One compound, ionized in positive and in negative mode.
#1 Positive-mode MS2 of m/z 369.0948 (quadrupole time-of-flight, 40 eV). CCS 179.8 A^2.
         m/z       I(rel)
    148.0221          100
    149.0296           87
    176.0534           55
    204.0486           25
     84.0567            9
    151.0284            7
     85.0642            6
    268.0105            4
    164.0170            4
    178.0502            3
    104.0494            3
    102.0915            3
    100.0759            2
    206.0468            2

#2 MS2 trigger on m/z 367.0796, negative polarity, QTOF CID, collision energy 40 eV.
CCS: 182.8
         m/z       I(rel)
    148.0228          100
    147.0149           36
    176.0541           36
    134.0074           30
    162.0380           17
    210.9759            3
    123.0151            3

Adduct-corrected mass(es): 368.0875 from 369.0948 as [M+H]+; 368.0869 from 367.0796 as [M-H]-.
Formula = C16H20N2O4S2
Fragments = from the [M+H]+ precursor, 268.0105 C11H10NO3S2+, 149.0296 C8H7NS+, 148.0221 C8H6NS+, 85.0642 C5H9O+, 84.0567 C5H8O+
Smiles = CC(C(=O)NCC1CCCO1)S(=O)(=O)Cc1nc2ccccc2s1
